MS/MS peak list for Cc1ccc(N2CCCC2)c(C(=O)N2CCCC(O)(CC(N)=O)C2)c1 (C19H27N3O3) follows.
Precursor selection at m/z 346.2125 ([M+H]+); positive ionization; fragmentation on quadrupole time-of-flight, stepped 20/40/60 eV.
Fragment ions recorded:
msms = [(188.108, 100), (170.097, 34), (346.213, 21), (155.073, 20), (154.066, 12), (128.062, 6), (143.085, 4), (168.081, 3)]
